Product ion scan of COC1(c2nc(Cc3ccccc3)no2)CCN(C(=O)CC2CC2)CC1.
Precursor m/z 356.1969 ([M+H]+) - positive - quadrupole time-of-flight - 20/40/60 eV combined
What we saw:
S (over 30%) at m/z 356.1972, 300.1345, 242.1291, 91.0554.
M (5 to 30%) at m/z 324.1709, 274.1553, 213.1029, 196.1337, 164.1075, 145.0768, 140.0711, 117.0580, 110.0610, 82.0662.
W (up to 5%) at m/z 185.1077, 168.0806, 168.0663, 112.0764, 85.0658, 83.0503.
